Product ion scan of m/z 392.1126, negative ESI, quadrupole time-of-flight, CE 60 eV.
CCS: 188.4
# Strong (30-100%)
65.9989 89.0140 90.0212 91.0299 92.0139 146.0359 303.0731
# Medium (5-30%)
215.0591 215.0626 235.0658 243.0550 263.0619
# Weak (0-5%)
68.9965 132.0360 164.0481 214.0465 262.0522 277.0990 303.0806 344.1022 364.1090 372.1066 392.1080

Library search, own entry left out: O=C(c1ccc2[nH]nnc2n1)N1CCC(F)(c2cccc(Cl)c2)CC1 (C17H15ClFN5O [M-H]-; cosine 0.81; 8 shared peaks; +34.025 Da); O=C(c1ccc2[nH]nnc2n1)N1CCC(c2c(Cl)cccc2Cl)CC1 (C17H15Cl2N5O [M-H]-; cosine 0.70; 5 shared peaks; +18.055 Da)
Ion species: [M-H]-
Candidate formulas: C15H21F6NO2S (+0.4 ppm), C16H20FN7S2 (-1.7 ppm), C18H15F4N5O (-3.6 ppm); 140 CHNOPSFCl formulas within 10 ppm
Composition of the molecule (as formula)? C18H15F4N5O
Enter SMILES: O=C(c1ccc2[nH]nnc2n1)N1CCC(F)(c2ccccc2C(F)(F)F)CC1
Best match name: 4-fluoro-1-{1H-[1,2,3]triazolo[4,5-b]pyridine-5-carbonyl}-4-[2-(trifluoromethyl)phenyl]piperidine
